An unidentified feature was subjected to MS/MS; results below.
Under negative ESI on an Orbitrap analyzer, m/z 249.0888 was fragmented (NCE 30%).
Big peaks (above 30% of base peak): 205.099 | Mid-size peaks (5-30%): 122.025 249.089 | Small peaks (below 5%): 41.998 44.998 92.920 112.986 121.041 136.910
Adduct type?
[M-H]-
Which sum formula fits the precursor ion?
C12H13N2O4-
What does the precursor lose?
CO2 (carbon dioxide) to 205.099
Chemical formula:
C12H14N2O4
Total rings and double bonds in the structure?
7
Q: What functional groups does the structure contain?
carboxylic acid; amide; pyridine
Top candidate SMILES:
O=C(NCC1CCCO1)c1ccnc(C(=O)O)c1
